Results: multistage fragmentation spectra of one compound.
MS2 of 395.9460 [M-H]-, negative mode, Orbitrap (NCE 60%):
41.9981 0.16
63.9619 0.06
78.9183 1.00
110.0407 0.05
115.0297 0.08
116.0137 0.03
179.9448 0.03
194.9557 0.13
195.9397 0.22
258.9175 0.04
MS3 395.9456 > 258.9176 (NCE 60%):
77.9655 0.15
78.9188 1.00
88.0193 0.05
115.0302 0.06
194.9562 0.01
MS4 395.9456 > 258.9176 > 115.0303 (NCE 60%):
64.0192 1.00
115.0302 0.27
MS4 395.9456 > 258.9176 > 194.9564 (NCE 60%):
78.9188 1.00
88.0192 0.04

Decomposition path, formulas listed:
C14H8BrFN3O3S- -(C7H4FNO)-> C7H4BrN2O2S- -(BrHO2S)-> C7H3N2-
- Provide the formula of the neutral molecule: C14H9BrFN3O3S
- Top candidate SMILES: N#Cc1cc(Br)cc(S(=O)(=O)NC(=O)Cc2ccc(F)cn2)c1
